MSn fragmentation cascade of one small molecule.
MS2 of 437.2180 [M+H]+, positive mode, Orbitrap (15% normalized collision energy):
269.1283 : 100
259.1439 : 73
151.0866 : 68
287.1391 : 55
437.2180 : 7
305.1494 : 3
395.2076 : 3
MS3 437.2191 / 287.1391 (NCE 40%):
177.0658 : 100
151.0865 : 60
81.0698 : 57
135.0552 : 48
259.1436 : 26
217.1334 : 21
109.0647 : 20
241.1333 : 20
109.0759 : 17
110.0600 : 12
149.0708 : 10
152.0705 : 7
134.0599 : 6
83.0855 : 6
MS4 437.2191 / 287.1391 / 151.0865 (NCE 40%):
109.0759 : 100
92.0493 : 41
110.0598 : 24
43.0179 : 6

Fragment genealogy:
C24H29N4O4+, minus C8H10N2O gives C16H19N2O3+, minus C8H8O2 gives C8H11N2O+
FORMULA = C24H28N4O4
SMILES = CC(=O)Nc1cccc(NC(=O)C2CCC(C(=O)Nc3cccc(NC(C)=O)c3)CC2)c1
